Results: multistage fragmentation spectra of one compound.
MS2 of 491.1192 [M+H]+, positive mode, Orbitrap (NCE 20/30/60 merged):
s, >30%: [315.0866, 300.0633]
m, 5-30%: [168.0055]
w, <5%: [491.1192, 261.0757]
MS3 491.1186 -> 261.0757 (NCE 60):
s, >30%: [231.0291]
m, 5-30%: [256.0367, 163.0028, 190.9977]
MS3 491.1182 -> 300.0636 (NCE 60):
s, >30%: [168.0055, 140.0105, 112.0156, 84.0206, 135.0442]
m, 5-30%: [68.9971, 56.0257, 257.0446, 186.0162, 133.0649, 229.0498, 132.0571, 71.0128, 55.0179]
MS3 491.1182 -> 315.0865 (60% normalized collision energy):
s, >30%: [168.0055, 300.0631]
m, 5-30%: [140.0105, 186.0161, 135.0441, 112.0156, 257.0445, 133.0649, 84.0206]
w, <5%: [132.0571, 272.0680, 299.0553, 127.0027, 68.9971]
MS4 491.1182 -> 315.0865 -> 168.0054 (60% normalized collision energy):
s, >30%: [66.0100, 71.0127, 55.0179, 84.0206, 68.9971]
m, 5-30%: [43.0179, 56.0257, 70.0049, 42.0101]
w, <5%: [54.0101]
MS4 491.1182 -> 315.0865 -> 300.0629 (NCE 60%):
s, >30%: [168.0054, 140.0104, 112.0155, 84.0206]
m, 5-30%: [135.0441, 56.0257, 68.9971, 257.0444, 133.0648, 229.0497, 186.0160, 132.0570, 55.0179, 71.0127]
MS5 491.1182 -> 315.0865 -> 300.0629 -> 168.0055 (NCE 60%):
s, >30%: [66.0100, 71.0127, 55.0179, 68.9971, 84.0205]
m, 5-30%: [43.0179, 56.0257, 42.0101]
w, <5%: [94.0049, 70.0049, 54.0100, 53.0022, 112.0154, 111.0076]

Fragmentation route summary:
C23H23O12+ -(C7H11O6)-> C16H12O6+
C23H23O12+ -(C6H8O6)-> C17H15O6+ -(CH3)-> C16H12O6+
- So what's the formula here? C23H22O12
- Identify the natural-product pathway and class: Shikimates and Phenylpropanoids; Flavonoids; Flavones
- Identify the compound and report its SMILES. c1cc(OC)ccc1-c1cc(=O)c2c(O)c(OC)c(OC3OC(C(=O)O)C(O)C(O)C3O)cc2o1
- Putative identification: Comanthoside B
